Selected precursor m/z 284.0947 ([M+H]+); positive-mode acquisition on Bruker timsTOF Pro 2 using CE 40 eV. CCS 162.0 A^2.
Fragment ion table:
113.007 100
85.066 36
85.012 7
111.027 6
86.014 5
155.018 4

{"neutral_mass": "283.0878", "precursor_ion": "C13H18NO4S+", "fragments": "155.018 C7H7O2S+, 111.027 C6H7S+, 85.066 C5H9O+, 85.012 C4H5S+", "formula": "C13H17NO4S", "rdbe": "6", "groups": "carboxylic acid, amide, thiophene", "smiles": "O=C(O)CC(NC(=O)C1CCCCO1)c1cccs1", "name": "3-[(oxan-2-yl)formamido]-3-(thiophen-2-yl)propanoic acid"}
